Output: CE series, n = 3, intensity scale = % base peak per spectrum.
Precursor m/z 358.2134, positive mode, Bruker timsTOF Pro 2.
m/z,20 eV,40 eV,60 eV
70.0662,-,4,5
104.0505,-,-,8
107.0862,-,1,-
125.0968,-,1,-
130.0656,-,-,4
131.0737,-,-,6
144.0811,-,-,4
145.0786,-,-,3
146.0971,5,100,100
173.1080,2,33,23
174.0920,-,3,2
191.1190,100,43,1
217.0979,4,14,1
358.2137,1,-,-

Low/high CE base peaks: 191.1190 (C11H15N2O+) / 146.0971 (C10H12N+).
{"adduct": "[M+H]+", "formula": "C20H27N3O3", "smiles": "O=C(NC1CCCN(c2ccccc2)C1=O)NC1CCCC2OCCC12"}
